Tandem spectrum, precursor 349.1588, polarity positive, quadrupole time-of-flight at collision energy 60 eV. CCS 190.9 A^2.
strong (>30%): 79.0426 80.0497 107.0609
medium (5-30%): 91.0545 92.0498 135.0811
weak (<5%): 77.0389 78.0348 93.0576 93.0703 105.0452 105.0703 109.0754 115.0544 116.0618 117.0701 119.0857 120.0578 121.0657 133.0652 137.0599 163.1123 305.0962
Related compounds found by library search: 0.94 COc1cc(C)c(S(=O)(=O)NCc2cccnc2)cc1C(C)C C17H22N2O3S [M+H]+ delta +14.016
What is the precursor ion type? [M+H]+
Neutral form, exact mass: 348.1508
Chemical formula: C18H24N2O3S
Report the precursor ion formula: C18H25N2O3S+
Which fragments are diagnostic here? 91.0545 = benzyl/tropylium; 77.0389 = phenyl
Deduced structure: c1(OCC)cc(C)c(S(=O)(=O)NCc2cccnc2)cc1C(C)C
